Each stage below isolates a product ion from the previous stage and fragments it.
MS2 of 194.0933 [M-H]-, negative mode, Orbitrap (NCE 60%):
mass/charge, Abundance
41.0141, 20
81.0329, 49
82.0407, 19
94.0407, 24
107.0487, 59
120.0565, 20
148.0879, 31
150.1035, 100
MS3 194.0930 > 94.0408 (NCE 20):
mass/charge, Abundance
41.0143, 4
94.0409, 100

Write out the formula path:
C9H12N3O2- -(C5H8O2)-> C4H4N3-
formula: C9H13N3O2
smiles: O=C(O)C1CCC(c2ncn[nH]2)CC1
